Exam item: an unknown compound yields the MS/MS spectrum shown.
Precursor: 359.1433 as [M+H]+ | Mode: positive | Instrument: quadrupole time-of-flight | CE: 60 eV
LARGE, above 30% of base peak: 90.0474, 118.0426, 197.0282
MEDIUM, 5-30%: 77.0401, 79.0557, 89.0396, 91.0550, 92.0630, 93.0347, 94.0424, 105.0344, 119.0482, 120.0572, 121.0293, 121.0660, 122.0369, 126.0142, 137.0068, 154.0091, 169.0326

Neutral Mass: 358.1351
Precursor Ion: C19H23N2O3S+
Fragments: 197.0282 C9H9O3S+, 137.0068 C7H5OS+, 121.0660 C8H9O+, 118.0426 C8H6O+, 91.0550 C7H7+, 90.0474 C7H6+, 89.0396 C7H5+, 77.0401 C6H5+
Diagnostic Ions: 105.0344 = benzoyl, 77.0401 = phenyl
Formula: C19H22N2O3S
Rdbe: 10
Groups: amide, sulfone, aniline nitrogen, benzene ring, pyrrolidine
Smiles: c1cc(C(=O)N2CCC(Nc3ccccc3)C2)cc(S(C)(=O)=O)c1C
